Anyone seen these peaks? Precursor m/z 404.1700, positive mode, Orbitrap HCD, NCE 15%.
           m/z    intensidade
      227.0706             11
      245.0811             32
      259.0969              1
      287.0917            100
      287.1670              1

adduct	[M+NH4]+
candidate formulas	C9H22F4N6O4S (+0.6 ppm), C21H22O7 (-1.0 ppm), C13H24ClFN4O6 (-1.7 ppm), C18H22F3N2O2P (-2.4 ppm), C15H27ClO9 (+4.7 ppm); 66 CHNOPSFCl formulas within 5 ppm
formula	C21H22O7
fragments	287.0917 C16H15O5+; 245.0811 C14H13O4+; 227.0706 C14H11O3+
smiles	CC=C(C)C(=O)OC1c2c(ccc3ccc(=O)oc23)OC(C)(C)C1OC(C)=O
name	Pteryxin
